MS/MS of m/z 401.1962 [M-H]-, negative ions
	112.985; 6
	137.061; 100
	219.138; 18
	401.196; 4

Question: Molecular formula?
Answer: C23H30O6
Question: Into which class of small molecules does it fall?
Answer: Fatty acid esters
Question: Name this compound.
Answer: Ustusoic acid B
Question: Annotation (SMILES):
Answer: CC=CC=CC=CC(=O)OC1C=C(C=O)C(O)(C(=O)O)C2(C)CCCC(C)(C)C12
Question: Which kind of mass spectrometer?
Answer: Orbitrap ID-X
Question: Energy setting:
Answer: 20% (normalized)
